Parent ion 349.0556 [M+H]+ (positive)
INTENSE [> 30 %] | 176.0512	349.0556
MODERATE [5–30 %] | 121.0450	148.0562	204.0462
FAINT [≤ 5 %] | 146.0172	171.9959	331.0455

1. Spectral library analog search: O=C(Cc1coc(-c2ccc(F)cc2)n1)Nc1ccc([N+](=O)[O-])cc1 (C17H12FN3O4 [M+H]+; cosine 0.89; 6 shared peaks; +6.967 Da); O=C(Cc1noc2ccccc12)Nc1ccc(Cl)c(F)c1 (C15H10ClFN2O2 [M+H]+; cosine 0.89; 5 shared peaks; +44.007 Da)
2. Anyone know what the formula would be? C17H11ClF2N2O2
3. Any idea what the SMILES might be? c1cc(-c2nc(CC(=O)Nc3cc(F)ccc3Cl)co2)ccc1F
4. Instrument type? Bruker timsTOF Pro 2
5. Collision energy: 20 eV
6. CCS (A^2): 179.8
